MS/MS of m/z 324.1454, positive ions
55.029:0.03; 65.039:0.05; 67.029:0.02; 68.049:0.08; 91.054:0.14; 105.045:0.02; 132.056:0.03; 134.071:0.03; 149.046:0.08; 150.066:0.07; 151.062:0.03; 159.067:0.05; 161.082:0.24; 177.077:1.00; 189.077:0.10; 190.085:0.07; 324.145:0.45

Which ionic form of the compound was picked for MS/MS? [M+H]+. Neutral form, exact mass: 323.1382. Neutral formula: C17H17N5O2. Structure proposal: O=C(Cn1cnc2nc3n(c2c1=O)CCC3)NCc1ccccc1. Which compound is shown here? N-benzyl-2-(4-oxo-4,6,7,8-tetrahydro-3H-pyrrolo[2,1-f]purin-3-yl)acetamide. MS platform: Orbitrap ID-X, MSn scans merged into one pseudo-MS2. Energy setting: stepped or merged NCE 20/40/60.
